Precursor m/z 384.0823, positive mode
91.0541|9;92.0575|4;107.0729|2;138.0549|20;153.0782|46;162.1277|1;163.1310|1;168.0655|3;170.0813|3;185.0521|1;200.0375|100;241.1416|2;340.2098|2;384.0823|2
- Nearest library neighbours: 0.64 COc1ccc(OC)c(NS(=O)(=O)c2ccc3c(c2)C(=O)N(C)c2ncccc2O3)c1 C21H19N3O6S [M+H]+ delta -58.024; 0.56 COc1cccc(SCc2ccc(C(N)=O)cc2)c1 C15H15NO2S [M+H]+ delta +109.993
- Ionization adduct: [M+H]+
- Candidate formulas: C16H15F2N3O4S (-0.3 ppm), C24H11F2NO2 (-2.0 ppm), C10H19FN7O2PS2 (-3.4 ppm), C18H16ClF2NO4 (+3.7 ppm), C17H16F2NO5P (+4.2 ppm); 85 CHNOPSFCl formulas within 5 ppm
- Candidate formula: C16H15F2N3O4S
- What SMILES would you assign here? COc1c(OC)ccnc1C[S+]([O-])c1nc2ccc(OC(F)F)cc2[nH]1
- So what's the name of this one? pantoprazole
- Instrument: Orbitrap ID-X
- CE: 15% (normalized)
